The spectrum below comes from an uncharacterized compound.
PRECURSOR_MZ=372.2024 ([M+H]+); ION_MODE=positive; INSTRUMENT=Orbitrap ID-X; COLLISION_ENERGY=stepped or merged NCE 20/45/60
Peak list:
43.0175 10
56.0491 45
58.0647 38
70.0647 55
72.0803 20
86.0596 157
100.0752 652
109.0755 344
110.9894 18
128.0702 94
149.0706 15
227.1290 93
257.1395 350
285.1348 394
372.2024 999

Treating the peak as [M+H]+ leaves a neutral of 372.2024 - 1.0073 = 371.1951 Da.
Of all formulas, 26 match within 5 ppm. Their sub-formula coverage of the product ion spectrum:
C15H29F3N3O2P +0.5 ppm, 95%
C13H26N9O2P +1.1 ppm, 95%
C19H25N5O3 -1.7 ppm, 99%
C10H27FN9O3P -2.0 ppm, 99%
Tie-break: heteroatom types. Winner C19H25N5O3 (-1.7 ppm, RDBE 10); runner-up C10H27FN9O3P needs more element kinds.
Proposed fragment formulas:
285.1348 C15H17N4O2+, loss of morpholine (C4H9NO)
257.1395 C14H17N4O+, loss of C5H9NO2
227.1290 C13H15N4+, loss of C6H11NO3
128.0702 C6H10NO2+, loss of C13H16N4O
100.0752 C5H10NO+, loss of C14H16N4O2; methylene-morpholinium
86.0596 C4H8NO+, loss of C15H18N4O2
70.0647 C4H8N+, loss of C15H18N4O3
Fragment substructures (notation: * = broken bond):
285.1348 *C(=O)Cn1c(-n2nc(C)cc2C)nc2c(c1=O)CCCC2
257.1395 *Cn1c(-n2nc(C)cc2C)nc2c(c1=O)CCCC2
128.0702 *CC(=O)N1CCOCC1
86.0596 *N1CCOCC1
The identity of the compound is Cc1cc(C)n(-c2nc3c(c(=O)n2CC(=O)N2CCOCC2)CCCC3)n1, formula C19H25N5O3.
